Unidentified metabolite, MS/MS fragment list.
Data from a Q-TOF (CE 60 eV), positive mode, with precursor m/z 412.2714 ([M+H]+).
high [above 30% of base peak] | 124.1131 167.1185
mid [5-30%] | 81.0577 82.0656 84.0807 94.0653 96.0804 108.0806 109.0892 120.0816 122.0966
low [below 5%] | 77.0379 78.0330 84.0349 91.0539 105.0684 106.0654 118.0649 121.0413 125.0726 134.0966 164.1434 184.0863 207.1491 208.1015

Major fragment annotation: 167.1185 C9H15N2O+, 124.1131 C8H14N+, 122.0966 C8H12N+, 109.0892 C7H11N+, 108.0806 C7H10N+, 96.0804 C6H10N+, 94.0653 C6H8N+, 82.0656 C5H8N+. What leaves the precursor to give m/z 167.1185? C14H19N3O. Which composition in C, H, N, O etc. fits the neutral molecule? C23H33N5O2. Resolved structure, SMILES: CC1CN(C2CC2)CC1NC(=O)c1cccc(C(=O)NC2CN(C3CC3)CC2C)n1. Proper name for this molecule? N2,N6-bis(1-cyclopropyl-4-methylpyrrolidin-3-yl)pyridine-2,6-dicarboxamide.
